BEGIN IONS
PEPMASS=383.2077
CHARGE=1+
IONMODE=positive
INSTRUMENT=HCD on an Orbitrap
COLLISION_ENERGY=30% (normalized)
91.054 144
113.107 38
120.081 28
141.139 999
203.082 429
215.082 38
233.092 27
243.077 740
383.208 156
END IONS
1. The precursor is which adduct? [M+H]+
2. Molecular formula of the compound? C21H26N4O3
3. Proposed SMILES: O=C(Cn1c(=O)ccn(Cc2ccccc2)c1=O)N1CCC(N2CCCC2)C1
